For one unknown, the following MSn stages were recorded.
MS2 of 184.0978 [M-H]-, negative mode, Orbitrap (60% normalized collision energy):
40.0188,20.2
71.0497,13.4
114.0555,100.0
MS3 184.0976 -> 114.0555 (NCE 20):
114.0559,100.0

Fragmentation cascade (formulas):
C9H14NO3- -(C4H6O)-> C5H8NO2-
Q: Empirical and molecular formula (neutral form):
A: C9H15NO3
Q: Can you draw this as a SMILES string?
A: CC(C)C(=O)N1CCCC1C(=O)O
